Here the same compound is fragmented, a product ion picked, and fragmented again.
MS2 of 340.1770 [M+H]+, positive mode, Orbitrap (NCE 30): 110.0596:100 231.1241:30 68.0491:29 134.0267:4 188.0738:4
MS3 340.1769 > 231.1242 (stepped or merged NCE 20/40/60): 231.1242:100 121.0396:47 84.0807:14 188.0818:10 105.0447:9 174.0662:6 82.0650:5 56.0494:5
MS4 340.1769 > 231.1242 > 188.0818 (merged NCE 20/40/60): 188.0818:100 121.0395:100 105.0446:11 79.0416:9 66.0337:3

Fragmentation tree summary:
C18H22N5O2+ -(C6H7NO)-> C12H15N4O+ -(C2H5N)-> C10H10N3O+
formula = C18H21N5O2
smiles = Cc1noc(C)c1CN1CCCC(c2nc(-c3ccncc3)no2)C1
